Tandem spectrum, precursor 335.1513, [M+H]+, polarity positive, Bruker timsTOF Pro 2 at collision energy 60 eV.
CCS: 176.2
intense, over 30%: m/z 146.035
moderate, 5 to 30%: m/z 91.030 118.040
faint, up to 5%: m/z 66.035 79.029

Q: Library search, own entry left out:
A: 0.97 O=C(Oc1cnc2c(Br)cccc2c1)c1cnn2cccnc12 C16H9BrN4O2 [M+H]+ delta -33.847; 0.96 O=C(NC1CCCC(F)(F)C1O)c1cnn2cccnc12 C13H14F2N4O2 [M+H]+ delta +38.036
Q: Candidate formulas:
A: C19H18N4O2 (+3.1 ppm), C8H24ClFN8OS (-7.8 ppm), C12H23FN6S2 (+9.2 ppm); 55 CHNOPSFCl formulas within 10 ppm
Q: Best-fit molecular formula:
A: C19H18N4O2
Q: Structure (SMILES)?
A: O=C(c1cnn2cccnc12)N1CCCC2(C1)OCc1ccccc12
